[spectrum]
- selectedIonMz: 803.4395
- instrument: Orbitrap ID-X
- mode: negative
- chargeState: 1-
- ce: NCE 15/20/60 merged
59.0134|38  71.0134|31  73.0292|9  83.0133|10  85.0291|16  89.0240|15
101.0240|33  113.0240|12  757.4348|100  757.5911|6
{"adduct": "[M+HCOO]-", "formula": "C39H66O14", "smiles": "CC(C)CCC1(O)OC2C(O)C3C4CCC5CC(OC6OC(CO)C(O)C(O)C6OC6OC(CO)C(O)C(O)C6O)CCC5(C)C4CCC3(C)C2C1C", "name": "Anemarrhenasaponin I"}
